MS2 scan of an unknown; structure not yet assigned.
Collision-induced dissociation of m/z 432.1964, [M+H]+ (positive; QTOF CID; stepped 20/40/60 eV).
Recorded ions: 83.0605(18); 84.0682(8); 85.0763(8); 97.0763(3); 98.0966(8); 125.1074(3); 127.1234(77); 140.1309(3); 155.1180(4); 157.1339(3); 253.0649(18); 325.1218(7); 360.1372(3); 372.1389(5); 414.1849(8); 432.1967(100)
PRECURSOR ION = C22H30N3O4S+
FRAGMENTS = 127.1234 C7H15N2+, 85.0763 C4H9N2+, 83.0605 C4H7N2+
FORMULA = C22H29N3O4S
GROUPS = amide, alcohol, tertiary amine, sulfonamide, benzene ring, piperazine
SMILES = CCC(CO)N1CCN(S(=O)(=O)c2cccc(C(=O)N(C)c3ccccc3)c2)CC1
